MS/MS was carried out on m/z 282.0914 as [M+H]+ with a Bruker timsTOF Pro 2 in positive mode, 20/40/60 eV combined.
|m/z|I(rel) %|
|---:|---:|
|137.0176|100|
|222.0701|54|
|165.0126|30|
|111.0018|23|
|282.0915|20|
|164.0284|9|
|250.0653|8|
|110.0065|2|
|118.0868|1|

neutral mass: 281.0834
formula: C12H15N3O3S
groups: ester; amide; methoxy; imidazole; thiazole
smiles: COC(=O)C(C)(C)NC(=O)Cc1cn2ccsc2n1
